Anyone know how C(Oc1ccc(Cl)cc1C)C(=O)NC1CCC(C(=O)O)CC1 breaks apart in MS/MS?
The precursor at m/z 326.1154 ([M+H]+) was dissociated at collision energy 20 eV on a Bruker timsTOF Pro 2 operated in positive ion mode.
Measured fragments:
326.116,0.10  308.103,0.03  280.110,0.32  200.049,0.02  196.113,0.02  190.124,0.26  166.087,1.00  155.026,0.58  138.091,0.08  126.092,0.19  91.053,0.02
